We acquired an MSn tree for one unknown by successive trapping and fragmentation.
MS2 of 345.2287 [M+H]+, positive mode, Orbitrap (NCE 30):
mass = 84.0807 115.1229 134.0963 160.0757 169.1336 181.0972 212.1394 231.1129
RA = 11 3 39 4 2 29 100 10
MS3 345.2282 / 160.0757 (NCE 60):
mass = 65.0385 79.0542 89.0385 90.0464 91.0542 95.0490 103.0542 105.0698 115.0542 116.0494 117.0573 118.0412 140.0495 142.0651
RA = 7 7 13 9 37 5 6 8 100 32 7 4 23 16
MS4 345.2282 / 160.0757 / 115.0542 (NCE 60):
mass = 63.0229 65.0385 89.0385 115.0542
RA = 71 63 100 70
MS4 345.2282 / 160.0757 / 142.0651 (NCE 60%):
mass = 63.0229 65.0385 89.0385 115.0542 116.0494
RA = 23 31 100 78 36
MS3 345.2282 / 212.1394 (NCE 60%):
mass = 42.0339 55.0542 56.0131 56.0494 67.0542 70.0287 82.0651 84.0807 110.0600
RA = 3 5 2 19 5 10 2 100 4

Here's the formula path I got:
C19H29N4O2+, minus C9H19N3O gives C10H10NO+, minus CH3NO gives C9H7+
C19H29N4O2+, minus C9H19N3O gives C10H10NO+, minus H2O gives C10H8N+
C19H29N4O2+, minus C9H11N gives C10H18N3O2+
FORMULA: C19H28N4O2
SMILES: N1(C(=O)CCNC(=O)N2CCc3ccccc3C2)CCCC(NC)C1
